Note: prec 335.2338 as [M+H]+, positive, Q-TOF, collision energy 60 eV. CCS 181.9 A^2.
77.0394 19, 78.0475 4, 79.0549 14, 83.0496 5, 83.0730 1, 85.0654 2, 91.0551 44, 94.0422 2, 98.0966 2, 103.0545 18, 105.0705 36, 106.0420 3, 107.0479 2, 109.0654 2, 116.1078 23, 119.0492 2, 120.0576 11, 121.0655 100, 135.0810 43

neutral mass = 334.2256
candidate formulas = C19H30N2O3 (+2.6 ppm), C17H32F2N2S (+3.3 ppm), C19H30F4 (-5.5 ppm), C24H30O (-9.4 ppm); 16 CHNOPSFCl formulas within 10 ppm
formula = C19H30N2O3
fragments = 121.0655 C8H9O+, 116.1078 C6H14NO+, 105.0705 C8H9+, 91.0551 C7H7+, 77.0394 C6H5+
smiles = N(C)(CC1CCOC1)C(=O)NC(c1cccc(OC)c1)C(C)(C)C
